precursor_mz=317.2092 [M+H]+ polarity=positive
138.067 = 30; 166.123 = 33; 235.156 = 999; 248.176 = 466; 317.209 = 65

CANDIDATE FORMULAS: C18H27F3O (+1.7 ppm), C16H24N6O (+2.4 ppm), C16H32N2S2 (+3.9 ppm), C10H26F2N6O3 (-4.8 ppm); 17 CHNOPSFCl formulas within 10 ppm
FORMULA: C16H24N6O
FRAGMENTS: 248.176 C14H22N3O+, 235.156 C12H19N4O+, 166.123 C10H16NO+
SMILES: Cc1cnn(CC2CCCCN2C(=O)CCCn2cncn2)c1
INSTRUMENT: Bruker timsTOF Pro 2
COLLISION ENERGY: 20 eV
CCS: 169.8
